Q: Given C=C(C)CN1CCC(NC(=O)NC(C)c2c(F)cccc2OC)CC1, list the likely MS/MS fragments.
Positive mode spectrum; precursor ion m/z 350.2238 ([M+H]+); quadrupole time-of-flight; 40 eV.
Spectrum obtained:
# intense (over 30%)
138.1284, 153.0717
# moderate (5 to 30%)
84.0808, 103.0543, 125.0714, 181.1344
# faint (up to 5%)
82.0654, 110.0966, 136.1124, 138.0480
Ion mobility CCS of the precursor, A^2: 183.2
